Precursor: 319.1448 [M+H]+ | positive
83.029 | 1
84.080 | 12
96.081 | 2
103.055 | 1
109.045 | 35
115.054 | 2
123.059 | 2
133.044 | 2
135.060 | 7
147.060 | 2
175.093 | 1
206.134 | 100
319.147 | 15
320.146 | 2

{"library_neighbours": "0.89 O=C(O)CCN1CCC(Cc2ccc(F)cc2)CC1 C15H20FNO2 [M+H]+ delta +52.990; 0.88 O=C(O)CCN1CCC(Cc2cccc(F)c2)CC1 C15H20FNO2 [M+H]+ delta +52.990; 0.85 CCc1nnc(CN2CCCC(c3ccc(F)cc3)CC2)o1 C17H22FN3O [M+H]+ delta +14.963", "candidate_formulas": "C15H21F3N2S (-0.7 ppm), C17H19FN2O3 (-1.4 ppm), C11H20FN6O2P (+1.8 ppm), C10H25ClFN4O2P (-3.9 ppm); 45 CHNOPSFCl formulas within 10 ppm", "formula": "C17H19FN2O3", "diagnostic_ions": "109.045 = fluorobenzyl; 84.080 = tetrahydropyridinium (piperidine type)", "smiles": "Fc1ccccc1CC1CCCCN1Cc1nc(C(=O)O)co1", "name": "2-({2-[(2-fluorophenyl)methyl]piperidin-1-yl}methyl)-1,3-oxazole-4-carboxylic acid", "instrument": "Bruker timsTOF Pro 2", "collision_energy": "20/40/60 eV combined", "ccs": "168.7"}
